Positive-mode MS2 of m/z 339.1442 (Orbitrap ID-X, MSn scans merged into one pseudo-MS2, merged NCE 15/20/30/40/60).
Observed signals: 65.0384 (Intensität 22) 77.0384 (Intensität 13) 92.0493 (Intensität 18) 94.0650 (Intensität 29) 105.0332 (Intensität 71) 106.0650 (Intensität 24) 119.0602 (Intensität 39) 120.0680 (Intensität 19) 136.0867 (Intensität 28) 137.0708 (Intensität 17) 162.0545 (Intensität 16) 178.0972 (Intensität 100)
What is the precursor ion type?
[M+H]+
Which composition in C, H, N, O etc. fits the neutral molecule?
C18H18N4O3
Best-matching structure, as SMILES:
CC(=O)Nc1ccc(C=NNC(=O)CNC(=O)c2ccccc2)cc1
